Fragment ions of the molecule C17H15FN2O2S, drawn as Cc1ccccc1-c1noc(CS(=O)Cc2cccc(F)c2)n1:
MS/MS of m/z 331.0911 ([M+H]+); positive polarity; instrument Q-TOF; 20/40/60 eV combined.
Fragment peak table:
over 30%: m/z 109.0449 [C7H6F+]
5 to 30%: m/z 149.0711, 83.0293, 107.0492
up to 5%: m/z 199.0224, 331.0914 [C17H16FN2O2S+], 132.0682 [C8H8N2+], 133.0756 [C8H9N2+], 131.0609 [C8H7N2+], 132.0441, 241.1138, 77.0389 [C6H5+], 104.0495, 150.0529
Ion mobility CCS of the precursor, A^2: 164.9
